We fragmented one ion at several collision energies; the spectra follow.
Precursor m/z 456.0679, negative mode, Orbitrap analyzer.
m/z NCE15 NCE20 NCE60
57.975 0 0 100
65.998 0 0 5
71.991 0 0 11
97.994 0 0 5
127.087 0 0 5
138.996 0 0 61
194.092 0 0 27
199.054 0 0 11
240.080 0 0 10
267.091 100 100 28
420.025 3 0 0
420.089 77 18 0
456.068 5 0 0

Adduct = [M+Cl]-
Fragments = 420.089 C18H19ClN5O3S-
Formula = C18H20ClN5O3S
Name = 1-[2-(2-{[(4-CHLOROPHENYL)CARBAMOYL]AMINO}-1,3-THIAZOL-4-YL)ACETYL]PIPERIDINE-4-CARBOXAMIDE
Smiles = NC(=O)C1CCN(C(=O)Cc2csc(NC(=O)Nc3ccc(Cl)cc3)n2)CC1
